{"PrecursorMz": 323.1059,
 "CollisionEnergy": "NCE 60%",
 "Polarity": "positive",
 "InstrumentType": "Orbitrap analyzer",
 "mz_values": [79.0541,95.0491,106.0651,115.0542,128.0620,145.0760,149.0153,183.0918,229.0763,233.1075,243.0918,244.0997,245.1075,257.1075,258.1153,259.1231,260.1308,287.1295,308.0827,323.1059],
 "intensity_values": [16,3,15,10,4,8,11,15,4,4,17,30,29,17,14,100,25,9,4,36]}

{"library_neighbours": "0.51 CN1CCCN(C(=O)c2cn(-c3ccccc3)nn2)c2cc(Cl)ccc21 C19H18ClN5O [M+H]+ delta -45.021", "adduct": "[M+H]+", "candidate_formulas": "C18H15ClN4 (+0.3 ppm), C14H20ClFO5 (+0.9 ppm), C12H22ClF3O2S (+1.6 ppm), C7H18Cl2F2N8 (-4.1 ppm); 35 CHNOPSFCl formulas within 5 ppm", "formula": "C18H15ClN4", "smiles": "Cc1cc2c(cc1Cl)Nc1cc(-c3ccccc3)nnc1N2C", "name": "7-chloro-8,10-dimethyl-3-phenyl-5,10-dihydropyridazino[3,4-b]quinoxaline"}
